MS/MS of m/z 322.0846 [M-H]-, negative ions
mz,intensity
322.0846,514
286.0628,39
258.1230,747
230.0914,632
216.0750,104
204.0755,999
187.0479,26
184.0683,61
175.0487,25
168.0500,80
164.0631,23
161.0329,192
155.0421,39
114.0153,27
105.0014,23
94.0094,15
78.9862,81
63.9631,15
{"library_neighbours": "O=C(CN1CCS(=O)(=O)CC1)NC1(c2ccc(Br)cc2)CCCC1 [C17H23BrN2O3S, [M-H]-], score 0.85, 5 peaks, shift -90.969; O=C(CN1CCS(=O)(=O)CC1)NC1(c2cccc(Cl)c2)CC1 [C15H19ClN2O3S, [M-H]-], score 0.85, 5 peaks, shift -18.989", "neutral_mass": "323.0915", "formula": "C12H16F3N3O2S", "precursor_ion": "C12H15F3N3O2S-", "fragments": "258.1230 C12H15F3N3-; 230.0914 C10H11F3N3-; 216.0750 C9H9F3N3-; 204.0755 C8H9F3N3-; 161.0329 C6H4F3N2-", "neutral_losses": "O2S (sulfur dioxide) to 258.1230", "groups": "sulfone, tertiary amine, pyridine, trifluoromethyl", "smiles": "C1CS(=O)(=O)CCN1CCNc1ccc(C(F)(F)F)cn1", "instrument": "Bruker timsTOF Pro 2", "collision_energy": "20/40/60 eV combined", "ccs": "169.2"}
